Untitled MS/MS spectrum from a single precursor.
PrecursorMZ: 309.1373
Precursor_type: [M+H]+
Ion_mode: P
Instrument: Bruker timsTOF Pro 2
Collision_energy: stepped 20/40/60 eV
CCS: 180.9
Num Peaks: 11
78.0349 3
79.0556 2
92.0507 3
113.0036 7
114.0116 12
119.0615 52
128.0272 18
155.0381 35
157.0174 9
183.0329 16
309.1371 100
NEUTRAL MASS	308.1292
FORMULA	C16H21ClN2O2
GROUPS	amide; pyridine; aryl chloride
SMILES	CCOC1CC(NC(=O)c2ccncc2Cl)C12CCCC2
